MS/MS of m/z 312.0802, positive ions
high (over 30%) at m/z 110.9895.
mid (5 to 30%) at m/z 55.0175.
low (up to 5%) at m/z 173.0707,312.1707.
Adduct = [M+H]+
Neutral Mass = 311.0728
Candidate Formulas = C16H13N3O2S (+0.2 ppm), C8H15ClFN7OS (-0.7 ppm), C11H16F3N3S2 (-2.7 ppm), C11H8F3N7O (-4.2 ppm), C11H13F4N3OS (+4.4 ppm); 28 CHNOPSFCl formulas within 5 ppm
Formula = C16H13N3O2S
Fragments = 110.9895 C5H3OS+; 55.0175 C3H3O+
Smiles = O=C(c1cccs1)N1CC(c2nc(-c3ccccc3)no2)C1
Instrument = Orbitrap ID-X
Collision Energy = NCE 30
